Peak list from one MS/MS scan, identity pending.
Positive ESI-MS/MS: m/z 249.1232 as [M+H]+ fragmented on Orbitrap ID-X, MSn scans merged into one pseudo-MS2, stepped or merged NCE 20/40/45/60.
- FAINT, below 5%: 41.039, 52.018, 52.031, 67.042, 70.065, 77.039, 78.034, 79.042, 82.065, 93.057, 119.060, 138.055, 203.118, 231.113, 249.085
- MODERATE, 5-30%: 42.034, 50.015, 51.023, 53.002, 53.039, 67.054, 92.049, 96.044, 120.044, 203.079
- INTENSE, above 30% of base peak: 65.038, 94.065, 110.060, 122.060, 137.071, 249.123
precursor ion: C13H17N2O3+
fragments: 137.071 C7H9N2O+; 122.060 C7H8NO+; 120.044 C7H6NO+; 110.060 C6H8NO+; 94.065 C6H8N+; 92.049 C6H6N+; 65.038 C5H5+; 51.023 C4H3+
formula: C13H16N2O3
smiles: Cc1ccc(C(=O)NC2CCC(C(=O)O)C2)cn1
